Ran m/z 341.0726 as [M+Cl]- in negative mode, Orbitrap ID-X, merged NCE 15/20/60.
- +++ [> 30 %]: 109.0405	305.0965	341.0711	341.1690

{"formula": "C15H18N2O3S", "groups": "methoxy; urea; benzene ring; thiophene", "smiles": "COc1cccc(C(CNC(=O)Nc2cccs2)OC)c1"}
